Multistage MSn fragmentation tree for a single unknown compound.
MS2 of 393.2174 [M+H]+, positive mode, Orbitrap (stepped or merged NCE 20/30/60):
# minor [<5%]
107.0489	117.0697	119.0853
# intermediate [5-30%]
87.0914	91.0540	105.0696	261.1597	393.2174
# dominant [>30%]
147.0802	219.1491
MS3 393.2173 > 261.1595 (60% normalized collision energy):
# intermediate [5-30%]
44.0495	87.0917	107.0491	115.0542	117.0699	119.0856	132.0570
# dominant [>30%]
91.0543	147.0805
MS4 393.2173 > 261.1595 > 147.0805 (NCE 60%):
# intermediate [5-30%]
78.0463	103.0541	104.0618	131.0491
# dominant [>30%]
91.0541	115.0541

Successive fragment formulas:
C24H29N2O3+ -(C9H8O)-> C15H21N2O2+ -(C5H10N2O)-> C10H11O+
Question: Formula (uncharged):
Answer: C24H28N2O3
Question: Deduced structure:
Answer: COc1cccc2c1C(C(=O)N1CCN(C(=O)Cc3ccccc3C)CC1)CC2
